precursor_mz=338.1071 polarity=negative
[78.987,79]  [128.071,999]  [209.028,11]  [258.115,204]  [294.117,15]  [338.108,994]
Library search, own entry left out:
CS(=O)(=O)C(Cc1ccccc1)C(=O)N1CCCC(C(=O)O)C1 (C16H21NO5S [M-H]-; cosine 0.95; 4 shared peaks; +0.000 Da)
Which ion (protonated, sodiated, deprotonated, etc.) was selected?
[M-H]-
What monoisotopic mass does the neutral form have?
339.1140
Empirical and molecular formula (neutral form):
C16H21NO5S
Formula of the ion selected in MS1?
C16H20NO5S-
SMILES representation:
CS(=O)(=O)C(Cc1ccccc1)C(=O)N1CCC(C(=O)O)CC1
Instrument:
Bruker timsTOF Pro 2
CE:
20 eV
Collision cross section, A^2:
180.2
